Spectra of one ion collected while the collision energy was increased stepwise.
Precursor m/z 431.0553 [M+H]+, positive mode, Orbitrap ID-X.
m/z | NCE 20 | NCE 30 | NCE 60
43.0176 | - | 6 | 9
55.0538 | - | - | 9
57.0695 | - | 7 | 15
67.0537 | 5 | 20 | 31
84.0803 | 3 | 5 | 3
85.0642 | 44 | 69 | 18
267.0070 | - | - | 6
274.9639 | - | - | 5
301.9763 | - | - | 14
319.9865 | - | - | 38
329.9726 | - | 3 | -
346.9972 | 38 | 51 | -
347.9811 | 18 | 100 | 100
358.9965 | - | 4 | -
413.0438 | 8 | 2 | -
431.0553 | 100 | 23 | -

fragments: 346.9972 C12H7ClF3N4OS+, 301.9763 C11H4ClF3N3S+, 85.0642 C5H9O+, 67.0537 C5H7+, 57.0695 C4H9+
formula: C17H14ClF3N4O2S
smiles: c12nc(-c3cccs3)cc(C(F)(F)F)n1nc(C(=O)NCC1CCCO1)c2Cl
